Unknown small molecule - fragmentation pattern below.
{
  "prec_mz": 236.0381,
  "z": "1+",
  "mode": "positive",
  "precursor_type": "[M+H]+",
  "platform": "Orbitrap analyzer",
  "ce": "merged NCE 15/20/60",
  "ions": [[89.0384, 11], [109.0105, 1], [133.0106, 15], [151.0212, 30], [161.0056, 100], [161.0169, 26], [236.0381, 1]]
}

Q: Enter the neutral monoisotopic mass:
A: 235.0303
Q: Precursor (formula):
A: C11H10NO3S+
Q: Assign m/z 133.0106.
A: C8H5S+
Q: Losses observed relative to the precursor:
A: C2H5NO2 (glycine) to 161.0056
Q: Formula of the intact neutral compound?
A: C11H9NO3S
Q: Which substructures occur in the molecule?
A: carboxylic acid, amide, benzene ring, thiophene
Q: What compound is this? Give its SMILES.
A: O=C(O)CNC(=O)c1ccc2sccc2c1
